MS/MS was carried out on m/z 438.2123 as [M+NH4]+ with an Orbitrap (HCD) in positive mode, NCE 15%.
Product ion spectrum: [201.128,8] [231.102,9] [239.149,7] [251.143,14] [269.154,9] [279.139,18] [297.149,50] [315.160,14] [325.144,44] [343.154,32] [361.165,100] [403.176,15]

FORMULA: C22H28O8
SMILES: CC(=O)OCC12C(O)CC(C)C3(CC(c4ccoc4)OC3=O)C1CC(O)CC21CO1
NAME: Teumarin
MAIN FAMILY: Lamiaceae
